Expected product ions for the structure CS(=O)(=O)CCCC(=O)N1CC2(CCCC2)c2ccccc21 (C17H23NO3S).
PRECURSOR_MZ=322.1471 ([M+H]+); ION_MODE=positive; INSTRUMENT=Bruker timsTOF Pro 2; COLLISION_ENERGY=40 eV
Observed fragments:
S [>30%]: 106.0655 [C7H8N+] / 121.0323 [C4H9O2S+] / 174.1284 [C12H16N+] / 242.1545 [C16H20NO+]
M [5-30%]: 132.0448 [C8H6NO+] / 149.0270 [C5H9O3S+] / 158.0605 [C10H8NO+] / 224.1434 [C16H18N+]
